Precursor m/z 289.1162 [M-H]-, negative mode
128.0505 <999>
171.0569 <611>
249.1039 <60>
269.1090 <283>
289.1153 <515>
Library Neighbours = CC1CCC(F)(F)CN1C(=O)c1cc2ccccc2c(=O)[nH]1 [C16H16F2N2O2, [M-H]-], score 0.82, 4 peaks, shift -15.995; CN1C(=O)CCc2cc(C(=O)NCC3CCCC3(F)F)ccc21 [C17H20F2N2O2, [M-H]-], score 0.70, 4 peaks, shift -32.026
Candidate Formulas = C16H16F2N2O (+1.4 ppm), C15H21ClF2O (-4.9 ppm), C19H15FN2 (+5.3 ppm); 27 CHNOPSFCl formulas within 10 ppm
Formula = C16H16F2N2O
Fragments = 269.1090 C16H14FN2O-; 171.0569 C10H7N2O-; 128.0505 C9H6N-
Neutral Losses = FH (hydrogen fluoride) to 269.1090
Groups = amide, benzene ring, pyridine
Smiles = c1cccc2nccc(C(=O)NCCC3CC(F)(F)C3)c12
Instrument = Bruker timsTOF Pro 2
Collision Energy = stepped 20/40/60 eV
Ccs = 179.5
